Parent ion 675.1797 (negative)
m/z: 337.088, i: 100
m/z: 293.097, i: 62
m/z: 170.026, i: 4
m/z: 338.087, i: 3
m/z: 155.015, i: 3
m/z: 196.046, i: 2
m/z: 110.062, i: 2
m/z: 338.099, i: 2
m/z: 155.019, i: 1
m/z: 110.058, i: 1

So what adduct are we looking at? [2M-H]-. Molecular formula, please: C15H18N2O5S. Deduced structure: Cc1cc(S(=O)(=O)N2CC(N3CCCC3=O)C2)ccc1C(=O)O. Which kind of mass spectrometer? Bruker timsTOF Pro 2. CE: stepped 20/40/60 eV. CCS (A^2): 248.8.
